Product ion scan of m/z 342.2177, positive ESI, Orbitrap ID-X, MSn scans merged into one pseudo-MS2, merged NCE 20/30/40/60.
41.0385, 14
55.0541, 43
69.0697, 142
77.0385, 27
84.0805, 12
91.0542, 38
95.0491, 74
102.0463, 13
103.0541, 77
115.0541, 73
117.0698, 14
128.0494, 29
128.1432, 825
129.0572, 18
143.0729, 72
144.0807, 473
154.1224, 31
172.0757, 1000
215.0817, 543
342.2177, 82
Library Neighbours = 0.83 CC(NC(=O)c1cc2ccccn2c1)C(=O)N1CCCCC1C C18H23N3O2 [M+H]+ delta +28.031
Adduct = [M+H]+
Formula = C20H27N3O2
Smiles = C1(C(C)C)CCCN(C(=O)NCc2cc3ccccc3n(C)c2=O)C1
